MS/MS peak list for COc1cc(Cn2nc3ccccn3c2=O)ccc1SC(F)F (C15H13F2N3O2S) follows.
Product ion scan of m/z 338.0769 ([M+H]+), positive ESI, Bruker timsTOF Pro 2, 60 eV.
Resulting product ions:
Major (> 30 %): 138.014	153.037 [C8H9OS+]. Moderate (5–30 %): 78.034	110.018	126.046	151.020	203.035 [C9H9F2OS+]. Minor (≤ 5 %): 77.039	79.055	91.055	92.062	109.012	109.064 [C7H9O+]	120.056 [C6H6N3+].
